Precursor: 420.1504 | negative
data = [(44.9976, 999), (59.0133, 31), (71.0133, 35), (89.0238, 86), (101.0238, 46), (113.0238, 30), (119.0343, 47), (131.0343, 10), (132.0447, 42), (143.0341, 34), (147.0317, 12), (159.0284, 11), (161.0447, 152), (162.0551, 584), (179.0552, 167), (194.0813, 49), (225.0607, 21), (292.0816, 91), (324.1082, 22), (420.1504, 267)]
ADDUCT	[M+HCOO]-
FORMULA	C16H25NO9
CLASS	Organic oxygen compounds / Organooxygen compounds
NP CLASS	Amino acids and Peptides / Amino acid glycosides / Cyanogenic glycosides
GROUPS	alcohol; methoxy; nitrile; glycoside
NAME	Simmondsin
SMILES	COC1CC(OC2OC(CO)C(O)C(O)C2O)C(=CC#N)C(O)C1OC
MAIN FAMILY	Simmondsiaceae
INSTRUMENT	Orbitrap ID-X
COLLISION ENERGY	NCE 15%
